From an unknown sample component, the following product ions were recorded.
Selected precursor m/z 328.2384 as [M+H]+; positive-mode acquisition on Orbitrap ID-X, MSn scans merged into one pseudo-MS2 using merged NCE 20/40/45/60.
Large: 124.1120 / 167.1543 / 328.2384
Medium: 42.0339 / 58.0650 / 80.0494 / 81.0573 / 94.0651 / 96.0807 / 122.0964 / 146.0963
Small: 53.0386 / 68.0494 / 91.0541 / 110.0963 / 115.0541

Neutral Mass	327.2311
Formula	C20H29N3O
Groups	amide; tertiary amine; benzene ring; piperidine; pyrrolidine
Smiles	CN1CCCC2(CCN(CC(=O)Nc3ccc4c(c3)CCC4)C2)C1
